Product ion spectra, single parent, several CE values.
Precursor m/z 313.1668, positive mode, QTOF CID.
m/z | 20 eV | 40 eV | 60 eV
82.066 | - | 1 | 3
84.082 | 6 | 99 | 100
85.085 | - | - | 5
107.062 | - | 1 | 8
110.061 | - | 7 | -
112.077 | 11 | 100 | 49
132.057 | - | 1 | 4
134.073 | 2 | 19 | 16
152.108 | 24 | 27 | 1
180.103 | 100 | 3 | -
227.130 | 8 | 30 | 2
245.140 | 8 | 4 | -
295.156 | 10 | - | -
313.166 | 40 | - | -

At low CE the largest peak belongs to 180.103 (C10H14NO2+); by high CE, 84.082 (C5H10N+) is largest.
Q: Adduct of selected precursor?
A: [M+H]+
Q: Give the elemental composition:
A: C17H20N4O2
Q: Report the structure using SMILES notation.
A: O=C(Nc1ccc2[nH]ncc2c1)C1CCCN(C(=O)C2CC2)C1
